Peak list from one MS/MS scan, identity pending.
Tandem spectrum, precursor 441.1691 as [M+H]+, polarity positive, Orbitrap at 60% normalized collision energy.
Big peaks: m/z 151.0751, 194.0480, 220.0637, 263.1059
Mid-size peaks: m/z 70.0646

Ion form [M+H]+; neutral M computed as 441.1691 - 1.0073 = 440.1618.
Formula: C23H25ClN4O3, +0.7 ppm, RDBE 13 (one of 116 candidates at 5 ppm).
Can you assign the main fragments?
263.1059 C13H16ClN4+, loss of C10H10O3
220.0637 C11H11ClN3+, loss of C12H15NO3
194.0480 C9H9ClN3+, loss of C14H17NO3
151.0751 C9H11O2+, loss of C14H15ClN4O
70.0646 C4H8N+, loss of C19H18ClN3O3
Fragment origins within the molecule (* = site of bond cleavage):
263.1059 *N1CCN(c2nccn2-c2cccc(Cl)c2)CC1
194.0480 *N(*)c1nccn1-c1cccc(Cl)c1
151.0751 *Cc1ccc(OC)c(OC)c1
These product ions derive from COc1ccc(CC(=O)N2CCN(c3nccn3-c3cccc(Cl)c3)CC2)cc1OC, molecular formula C23H25ClN4O3.
